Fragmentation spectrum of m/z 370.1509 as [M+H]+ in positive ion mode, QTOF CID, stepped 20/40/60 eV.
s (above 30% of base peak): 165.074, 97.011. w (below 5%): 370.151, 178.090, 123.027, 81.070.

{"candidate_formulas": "C18H27NO3S2 (+1.1 ppm), C13H28ClN5OS2 (+3.4 ppm), C19H20FN5S (+3.5 ppm), C11H19ClF3N9 (+8.7 ppm), C19H17F2N5O (+9.5 ppm); 75 CHNOPSFCl formulas within 10 ppm", "formula": "C18H27NO3S2", "fragments": "165.074 C10H13S+; 97.011 C5H5S+; 81.070 C6H9+", "rdbe": "6", "groups": "amide; sulfone; thiophene", "smiles": "CC1(C)CCN(C(=O)C2(c3cccs3)CCCCC2)CCS1(=O)=O"}
